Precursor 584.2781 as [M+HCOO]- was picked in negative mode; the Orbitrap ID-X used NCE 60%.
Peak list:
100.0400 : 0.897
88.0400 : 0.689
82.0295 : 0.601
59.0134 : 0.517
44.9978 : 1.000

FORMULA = C21H41N5O11
RDBE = 4
NAME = apramycin
SMILES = CNC1C(OC2OC(CO)C(N)C(O)C2O)OC2CC(N)C(OC3C(N)CC(N)C(O)C3O)OC2C1O
REPORTED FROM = Streptoalloteichus hindustanus
